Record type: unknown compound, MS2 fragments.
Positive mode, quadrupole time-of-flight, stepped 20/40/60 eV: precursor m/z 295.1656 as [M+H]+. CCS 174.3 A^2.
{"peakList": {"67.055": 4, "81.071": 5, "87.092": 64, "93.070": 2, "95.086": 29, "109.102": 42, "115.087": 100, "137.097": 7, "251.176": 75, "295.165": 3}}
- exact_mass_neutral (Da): 294.1580
- The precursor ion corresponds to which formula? C15H23N2O4+
- Exercise: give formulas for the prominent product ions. 251.176 C14H23N2O2+; 115.087 C5H11N2O+; 87.092 C4H11N2+
- Assignment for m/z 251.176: C14H23N2O2+
- What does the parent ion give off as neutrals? CO2 (carbon dioxide) to 251.176
- What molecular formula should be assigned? C15H22N2O4
- rdbe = 6
- Key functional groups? carboxylic acid, amide, piperazine
- Annotated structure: O=C(O)C(=O)N1CCN(C(=O)CC2CC3CCC2C3)CC1
